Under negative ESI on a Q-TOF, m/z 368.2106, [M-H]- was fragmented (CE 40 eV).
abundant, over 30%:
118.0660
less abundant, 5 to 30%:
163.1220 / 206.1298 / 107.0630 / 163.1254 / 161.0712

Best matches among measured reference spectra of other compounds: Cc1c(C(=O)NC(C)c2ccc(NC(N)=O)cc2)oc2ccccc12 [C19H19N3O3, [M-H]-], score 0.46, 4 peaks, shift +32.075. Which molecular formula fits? C20H27N5O2. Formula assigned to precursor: C20H26N5O2-. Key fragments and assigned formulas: 206.1298 C11H16N3O-, 163.1254 C10H15N2-, 118.0660 C8H8N-, 107.0630 C6H7N2-. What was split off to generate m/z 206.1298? C9H10N2O. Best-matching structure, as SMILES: CC(NC(=O)c1cc(C2CC2)nn1C(C)(C)C)c1ccc(NC(N)=O)cc1.
